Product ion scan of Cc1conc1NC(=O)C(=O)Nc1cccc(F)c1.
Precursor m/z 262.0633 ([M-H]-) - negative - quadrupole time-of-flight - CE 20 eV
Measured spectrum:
High (above 30% of base peak): 97.041 [C4H5N2O-]; 110.041 [C6H5FN-]
Mid (5-30%): 82.030; 191.063; 262.064 [C12H9FN3O3-]
Low (below 5%): 206.040
